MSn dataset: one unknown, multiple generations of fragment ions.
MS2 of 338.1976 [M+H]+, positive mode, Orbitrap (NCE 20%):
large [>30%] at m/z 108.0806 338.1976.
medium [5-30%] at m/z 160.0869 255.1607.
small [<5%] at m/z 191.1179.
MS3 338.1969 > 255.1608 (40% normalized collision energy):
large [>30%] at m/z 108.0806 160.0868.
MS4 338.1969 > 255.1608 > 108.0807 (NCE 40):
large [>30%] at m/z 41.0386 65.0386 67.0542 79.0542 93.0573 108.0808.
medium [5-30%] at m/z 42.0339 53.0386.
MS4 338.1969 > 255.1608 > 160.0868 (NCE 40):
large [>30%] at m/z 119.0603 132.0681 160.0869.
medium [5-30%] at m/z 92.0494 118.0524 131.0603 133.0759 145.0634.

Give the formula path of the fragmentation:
C19H24N5O+ -(C4H5NO)-> C15H19N4+ -(C8H9N3)-> C7H10N+
C19H24N5O+ -(C4H5NO)-> C15H19N4+ -(C6H9N)-> C9H10N3+
Candidate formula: C19H23N5O. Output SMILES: Cc1cc(CN2CC3CN(c4nc5ccccc5n4C)CC3C2)no1.
